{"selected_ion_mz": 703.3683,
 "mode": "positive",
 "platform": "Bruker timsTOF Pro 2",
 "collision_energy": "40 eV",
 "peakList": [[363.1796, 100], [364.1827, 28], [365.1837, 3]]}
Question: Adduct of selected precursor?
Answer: [2M+Na]+
Question: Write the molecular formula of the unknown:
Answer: C19H24N4O2
Question: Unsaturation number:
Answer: 10
